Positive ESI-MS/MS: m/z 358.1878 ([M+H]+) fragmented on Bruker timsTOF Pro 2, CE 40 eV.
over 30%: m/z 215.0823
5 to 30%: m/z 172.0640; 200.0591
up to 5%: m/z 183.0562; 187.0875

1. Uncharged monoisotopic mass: 357.1801
2. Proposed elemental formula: C18H23N5O3
3. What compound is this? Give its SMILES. COc1ccccc1-n1ncc(C(=O)N2CCN(CC(N)=O)CC2)c1C
